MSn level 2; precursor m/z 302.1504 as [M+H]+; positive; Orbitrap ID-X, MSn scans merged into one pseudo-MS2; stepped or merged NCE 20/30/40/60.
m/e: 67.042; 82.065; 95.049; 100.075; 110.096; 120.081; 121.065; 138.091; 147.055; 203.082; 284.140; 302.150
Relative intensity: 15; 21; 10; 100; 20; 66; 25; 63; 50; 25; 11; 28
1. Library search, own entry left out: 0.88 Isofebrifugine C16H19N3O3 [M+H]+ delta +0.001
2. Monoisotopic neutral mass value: 301.1426
3. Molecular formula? C16H19N3O3
4. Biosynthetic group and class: Alkaloids / Anthranilic acid alkaloids
5. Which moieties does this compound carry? ketone, alcohol, secondary amine, benzene ring, piperidine, pyrimidine
6. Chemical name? Febrifugine
7. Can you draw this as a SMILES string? O=C(CC1NCCCC1O)Cn1cnc2ccccc2c1=O
8. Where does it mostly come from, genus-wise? Hydrangea
